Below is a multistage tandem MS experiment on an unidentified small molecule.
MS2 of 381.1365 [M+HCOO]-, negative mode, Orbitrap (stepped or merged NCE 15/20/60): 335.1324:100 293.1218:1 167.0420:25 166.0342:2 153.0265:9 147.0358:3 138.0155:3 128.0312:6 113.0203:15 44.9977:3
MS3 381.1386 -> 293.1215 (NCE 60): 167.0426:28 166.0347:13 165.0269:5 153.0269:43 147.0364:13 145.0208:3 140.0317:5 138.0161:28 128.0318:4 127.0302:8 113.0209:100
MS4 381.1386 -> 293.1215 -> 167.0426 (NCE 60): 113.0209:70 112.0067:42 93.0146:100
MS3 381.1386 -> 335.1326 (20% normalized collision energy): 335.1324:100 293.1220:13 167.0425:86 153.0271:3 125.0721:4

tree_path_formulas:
C17H19F2N4O4- -(C3H4O3)-> C14H15F2N4O- -(C6H10N2O)-> C8H5F2N2-
C17H19F2N4O4- -(CH2O2)-> C16H17F2N4O2-
1. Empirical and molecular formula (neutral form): C16H18F2N4O2
2. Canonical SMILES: C1CC(NC(=O)Cn2cnc3cc(F)c(F)cc32)CCN1C(C)=O
